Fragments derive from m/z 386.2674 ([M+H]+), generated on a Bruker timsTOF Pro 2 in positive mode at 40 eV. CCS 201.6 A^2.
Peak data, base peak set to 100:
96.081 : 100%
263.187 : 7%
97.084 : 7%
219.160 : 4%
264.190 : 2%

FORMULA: C20H31N7O
FRAGMENTS: 263.187 C14H23N4O+; 219.160 C12H19N4+; 96.081 C6H10N+
SMILES: CC(C)N(C)c1cnn(C2CCCN(Cc3nnc(C4CC4)n3C)C2)c(=O)c1
